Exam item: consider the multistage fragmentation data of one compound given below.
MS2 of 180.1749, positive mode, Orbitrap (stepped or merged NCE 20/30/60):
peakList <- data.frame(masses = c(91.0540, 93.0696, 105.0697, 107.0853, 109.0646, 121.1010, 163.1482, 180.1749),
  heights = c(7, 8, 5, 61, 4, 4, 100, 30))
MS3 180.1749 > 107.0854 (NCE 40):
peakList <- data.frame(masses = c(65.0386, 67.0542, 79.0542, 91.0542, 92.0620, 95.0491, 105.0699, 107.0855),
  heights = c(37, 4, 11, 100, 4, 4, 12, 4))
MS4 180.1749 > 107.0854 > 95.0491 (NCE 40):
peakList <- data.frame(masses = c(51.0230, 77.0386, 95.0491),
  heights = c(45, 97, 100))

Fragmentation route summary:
C12H22N+ -(C4H11N)-> C8H11+
Q: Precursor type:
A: [M+H]+
Q: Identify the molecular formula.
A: C12H21N
Q: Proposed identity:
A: Memantine
Q: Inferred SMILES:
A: CC12CC3CC(C)(C1)CC(N)(C3)C2
